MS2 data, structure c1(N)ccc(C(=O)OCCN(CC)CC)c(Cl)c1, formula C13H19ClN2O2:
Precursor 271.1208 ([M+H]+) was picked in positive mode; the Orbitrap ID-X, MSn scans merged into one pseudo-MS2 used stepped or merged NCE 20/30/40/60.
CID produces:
abundant, >30%:
44.049 [C2H6N+] / 98.999 / 100.112 [C6H14N+] / 154.005 [C7H5ClNO+] / 198.031 [C9H9ClNO2+]
less abundant, 5-30%:
63.023 / 72.081 [C4H10N+] / 72.984 / 90.034 [C6H4N+] / 91.042 [C6H5N+] / 126.010 [C6H5ClN+] / 144.021 [C6H7ClNO+] / 271.121 [C13H20ClN2O2+]
low abundance, <5%:
118.122 [C6H16NO+]
